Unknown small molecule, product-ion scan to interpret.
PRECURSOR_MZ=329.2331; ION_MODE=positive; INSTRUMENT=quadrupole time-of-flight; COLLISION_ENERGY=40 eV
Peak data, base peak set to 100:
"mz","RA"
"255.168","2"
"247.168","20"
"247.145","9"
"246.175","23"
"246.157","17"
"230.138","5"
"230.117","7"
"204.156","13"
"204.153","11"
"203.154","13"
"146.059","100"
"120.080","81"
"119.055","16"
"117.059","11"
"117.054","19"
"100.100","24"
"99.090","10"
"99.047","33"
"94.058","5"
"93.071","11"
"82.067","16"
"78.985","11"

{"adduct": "[M+H]+", "formula": "C19H28N4O", "smiles": "CN1CCN(Cc2ccccc2CNC(=O)NC2CC=CC2)CC1"}
